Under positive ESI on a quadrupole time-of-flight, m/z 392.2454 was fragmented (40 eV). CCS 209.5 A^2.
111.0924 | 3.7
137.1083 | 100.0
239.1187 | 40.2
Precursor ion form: [M+H]+
Formulas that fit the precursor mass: C20H38FNOS2 (+0.6 ppm), C12H32ClF2N9O (-1.3 ppm), C23H29N5O (+2.3 ppm), C19H35ClFN3O2 (-5.3 ppm); 33 CHNOPSFCl formulas within 10 ppm
Give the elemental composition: C23H29N5O
Formula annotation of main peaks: 239.1187 C15H15N2O+; 137.1083 C8H13N2+; 111.0924 C6H11N2+
Ring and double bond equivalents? 12
Structure, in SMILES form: Cc1nn(C)c(C)c1C(C)NC(=O)c1nn(-c2ccccc2)c2c1CCCCC2
Known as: 1-phenyl-N-[1-(1,3,5-trimethyl-1H-pyrazol-4-yl)ethyl]-1H,4H,5H,6H,7H,8H-cyclohepta[c]pyrazole-3-carboxamide
